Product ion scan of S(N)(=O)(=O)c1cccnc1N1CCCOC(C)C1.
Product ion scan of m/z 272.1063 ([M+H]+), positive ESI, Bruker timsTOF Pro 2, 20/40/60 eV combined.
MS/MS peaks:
78.034 ... 41
93.045 ... 20
133.077 ... 26
197.038 ... 20
214.065 ... 22
228.081 ... 30
255.080 ... 32
272.107 ... 100
Collision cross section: 154.2
